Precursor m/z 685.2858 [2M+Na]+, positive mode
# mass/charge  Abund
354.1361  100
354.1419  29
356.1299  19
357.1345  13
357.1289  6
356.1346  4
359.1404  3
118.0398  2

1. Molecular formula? C16H21N5OS
2. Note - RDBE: 9
3. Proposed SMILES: CC(Sc1nc(N)cc(N)n1)C(=O)NCC(C)c1ccccc1
4. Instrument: Bruker timsTOF Pro 2
5. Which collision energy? 20 eV
